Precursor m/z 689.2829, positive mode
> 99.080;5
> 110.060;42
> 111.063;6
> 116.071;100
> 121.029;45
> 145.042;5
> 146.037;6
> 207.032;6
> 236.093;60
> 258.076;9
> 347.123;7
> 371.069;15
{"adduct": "[2M+H]+", "formula": "C18H20N2O5", "precursor_ion": "C36H41N4O10+", "rdbe": "10", "smiles": "o1nc(C)c(COc2ccccc2C(=O)N2CCC(C(=O)O)C2)c1C", "instrument": "Bruker timsTOF Pro 2", "collision_energy": "60 eV", "ccs": "245.6"}
